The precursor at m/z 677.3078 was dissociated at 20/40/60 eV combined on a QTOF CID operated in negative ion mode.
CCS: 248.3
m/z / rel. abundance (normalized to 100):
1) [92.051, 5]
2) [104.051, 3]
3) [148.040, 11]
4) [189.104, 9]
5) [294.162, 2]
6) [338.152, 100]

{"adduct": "[2M-H]-", "neutral_mass": "339.1583", "precursor_ion": "C38H41N6O6-", "fragments": "338.152 C19H20N3O3-, 189.104 C11H13N2O-, 148.040 C8H6NO2-", "formula": "C19H21N3O3", "rdbe": "11", "groups": "carboxylic acid; amide; aniline nitrogen; benzene ring; pyridine; pyrrolidine", "smiles": "O=C(NC(Cc1ccncc1)C(=O)O)c1cccc(N2CCCC2)c1"}
